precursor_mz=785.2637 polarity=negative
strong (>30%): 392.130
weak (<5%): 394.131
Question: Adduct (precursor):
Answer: [2M-H]-
Question: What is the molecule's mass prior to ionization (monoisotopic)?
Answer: 393.1358
Question: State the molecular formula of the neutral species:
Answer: C18H23N3O5S
Question: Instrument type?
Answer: Bruker timsTOF Pro 2
Question: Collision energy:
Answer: 40 eV
Question: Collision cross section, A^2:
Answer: 255.2
